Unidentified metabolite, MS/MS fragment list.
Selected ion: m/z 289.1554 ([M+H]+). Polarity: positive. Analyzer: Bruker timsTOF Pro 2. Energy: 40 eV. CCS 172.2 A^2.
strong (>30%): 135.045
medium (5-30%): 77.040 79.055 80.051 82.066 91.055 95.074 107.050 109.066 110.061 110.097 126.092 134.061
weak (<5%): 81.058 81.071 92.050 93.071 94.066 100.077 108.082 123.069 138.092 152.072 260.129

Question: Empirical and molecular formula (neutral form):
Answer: C16H20N2O3
Question: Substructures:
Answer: amide; phenol; benzene ring
Question: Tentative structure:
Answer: Oc1ccc(C(=O)NCc2c(CC)noc2CC)c(C)c1
